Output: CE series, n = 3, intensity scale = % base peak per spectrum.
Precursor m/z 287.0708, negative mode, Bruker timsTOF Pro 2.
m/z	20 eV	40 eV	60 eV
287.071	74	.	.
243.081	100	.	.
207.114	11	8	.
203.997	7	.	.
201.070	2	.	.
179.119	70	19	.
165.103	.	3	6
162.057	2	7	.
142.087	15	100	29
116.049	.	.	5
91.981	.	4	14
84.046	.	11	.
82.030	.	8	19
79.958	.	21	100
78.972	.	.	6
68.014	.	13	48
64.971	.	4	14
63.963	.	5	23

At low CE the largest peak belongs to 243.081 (C10H15N2O3S-); by high CE, 79.958 (O3S-) is largest.
{"adduct": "[M-H]-", "formula": "C11H16N2O5S", "smiles": "O=C(O)CC1CCCCN1S(=O)(=O)Cc1ccon1"}
